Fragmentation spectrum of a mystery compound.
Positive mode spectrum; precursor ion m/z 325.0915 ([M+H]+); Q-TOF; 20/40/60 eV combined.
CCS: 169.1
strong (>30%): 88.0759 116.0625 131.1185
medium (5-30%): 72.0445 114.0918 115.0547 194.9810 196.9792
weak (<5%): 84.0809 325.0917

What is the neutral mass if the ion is [M+H]+? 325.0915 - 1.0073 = 324.0842 Da.
Allowing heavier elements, C15H21BrN2O fits at +1.5 ppm (RDBE 6).
Proposed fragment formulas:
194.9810 C9H8Br+, loss of C6H14N2O
131.1185 C6H15N2O+, loss of C9H7Br
116.0625 C9H8+, loss of C6H14BrN2O
115.0547 C9H7+, loss of C6H15BrN2O
114.0918 C6H12NO+, loss of C9H10BrN
88.0759 C4H10NO+, loss of C11H12BrN
72.0445 C3H6NO+, loss of C12H16BrN
Fragment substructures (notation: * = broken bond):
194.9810 *C1CCc2c(Br)cccc21
131.1185 *NC(C)CC(=O)N(C)C
116.0625 *c1cccc2c1CCC2*
115.0547 *c1cccc2c1CCC2*
So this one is 3-[(4-bromo-2,3-dihydro-1H-inden-1-yl)amino]-N,N-dimethylbutanamide, C15H21BrN2O, with SMILES C(C(=O)N(C)C)C(C)NC1CCc2c(Br)cccc21.
